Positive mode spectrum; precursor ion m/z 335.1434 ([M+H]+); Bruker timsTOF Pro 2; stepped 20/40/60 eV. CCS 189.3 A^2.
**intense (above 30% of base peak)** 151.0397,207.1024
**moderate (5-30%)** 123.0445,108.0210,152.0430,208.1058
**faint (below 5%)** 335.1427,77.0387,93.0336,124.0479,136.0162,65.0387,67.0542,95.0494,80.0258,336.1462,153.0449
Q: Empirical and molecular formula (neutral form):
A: C17H22N2O3S
Q: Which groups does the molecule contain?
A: amide; methoxy; benzene ring; thiazole
Q: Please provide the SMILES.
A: COc1cc(C(=O)NCc2nc(C)cs2)ccc1OCC(C)C
